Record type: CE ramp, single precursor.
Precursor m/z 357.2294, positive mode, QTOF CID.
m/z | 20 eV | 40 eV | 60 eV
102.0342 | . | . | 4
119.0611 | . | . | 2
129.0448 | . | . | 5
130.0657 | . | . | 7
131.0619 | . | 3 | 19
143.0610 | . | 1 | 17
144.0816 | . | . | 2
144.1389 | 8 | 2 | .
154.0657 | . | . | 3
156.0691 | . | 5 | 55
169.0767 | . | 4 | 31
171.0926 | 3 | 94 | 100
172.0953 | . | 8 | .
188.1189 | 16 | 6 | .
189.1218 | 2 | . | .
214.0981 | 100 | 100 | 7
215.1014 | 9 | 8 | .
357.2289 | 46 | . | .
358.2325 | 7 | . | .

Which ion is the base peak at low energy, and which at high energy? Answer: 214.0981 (C12H12N3O+) and 171.0926 (C11H11N2+), respectively.
Question: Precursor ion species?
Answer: [M+H]+
Question: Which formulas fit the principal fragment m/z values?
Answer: 214.0981 C12H12N3O+, 188.1189 C11H14N3+, 171.0926 C11H11N2+, 169.0767 C11H9N2+, 156.0691 C10H8N2+, 143.0610 C9H7N2+, 131.0619 C8H7N2+
Question: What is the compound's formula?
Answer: C20H28N4O2
Question: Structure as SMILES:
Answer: CC1(CNC(=O)NCc2nc3ccccc3n2C2CC2)CCCCC1O
